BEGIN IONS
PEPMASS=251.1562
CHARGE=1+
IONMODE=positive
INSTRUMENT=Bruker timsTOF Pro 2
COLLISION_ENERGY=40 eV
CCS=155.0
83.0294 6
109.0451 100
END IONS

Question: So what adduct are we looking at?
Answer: [M+H]+
Question: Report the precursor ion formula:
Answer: C14H20FN2O+
Question: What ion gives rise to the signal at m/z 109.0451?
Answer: C7H6F+
Question: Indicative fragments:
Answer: 109.0451 = fluorobenzyl
Question: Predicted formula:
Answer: C14H19FN2O
Question: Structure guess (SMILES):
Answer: NC(=O)C1CCCCC1NCc1ccccc1F
